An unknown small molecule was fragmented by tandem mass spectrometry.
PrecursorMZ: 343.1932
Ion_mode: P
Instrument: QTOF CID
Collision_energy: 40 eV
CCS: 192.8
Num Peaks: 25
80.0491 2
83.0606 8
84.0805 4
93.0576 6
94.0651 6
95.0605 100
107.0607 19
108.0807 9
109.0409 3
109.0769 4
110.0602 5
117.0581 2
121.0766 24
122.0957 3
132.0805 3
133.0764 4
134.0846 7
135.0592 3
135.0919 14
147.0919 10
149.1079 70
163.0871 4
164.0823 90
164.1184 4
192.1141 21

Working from [M+H]+: M = 343.1932 - 1.0073 = 342.1859 Da.
42 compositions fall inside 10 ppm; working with C19H23FN4O (+1.0 ppm; RDBE 10).
Taking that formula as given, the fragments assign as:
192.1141 C10H14N3O+, loss of C9H10FN
164.0823 C8H10N3O+, loss of C11H14FN
147.0919 C9H11N2+, loss of C10H13FN2O
135.0919 C8H11N2+, loss of C11H13FN2O
121.0766 C7H9N2+, loss of C12H15FN2O
108.0807 C7H10N+, loss of C12H14FN3O
107.0607 C6H7N2+, loss of C13H17FN2O
95.0605 C5H7N2+, loss of C14H17FN2O
83.0606 C4H7N2+, loss of C15H17FN2O
Putative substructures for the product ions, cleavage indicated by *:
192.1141 *C(=O)N1CCC(c2c[nH]nc2C)CC1
147.0919 *CCC(CC*)c1c[nH]nc1C
95.0605 *C(*)c1c[nH]nc1C
83.0606 *c1c[nH]nc1C
These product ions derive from Cc1n[nH]cc1C1CCN(C(=O)NC2CC2c2cccc(F)c2)CC1, molecular formula C19H23FN4O.
Stereochemistry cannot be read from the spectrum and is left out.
